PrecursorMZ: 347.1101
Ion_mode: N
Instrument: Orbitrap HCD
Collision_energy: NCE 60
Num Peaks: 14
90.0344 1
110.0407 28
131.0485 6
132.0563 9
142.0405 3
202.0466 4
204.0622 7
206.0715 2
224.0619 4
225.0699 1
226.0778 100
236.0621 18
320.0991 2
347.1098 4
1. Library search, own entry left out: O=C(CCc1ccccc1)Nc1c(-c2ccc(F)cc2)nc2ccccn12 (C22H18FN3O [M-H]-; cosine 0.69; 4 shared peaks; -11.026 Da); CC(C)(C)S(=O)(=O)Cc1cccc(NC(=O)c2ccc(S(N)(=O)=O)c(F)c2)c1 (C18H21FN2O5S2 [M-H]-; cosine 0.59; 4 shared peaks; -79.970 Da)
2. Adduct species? [M-H]-
3. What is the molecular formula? C20H14F2N4
4. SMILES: Fc1ccc(Nc2nc3ccccc3nc2Nc2ccc(F)cc2)cc1
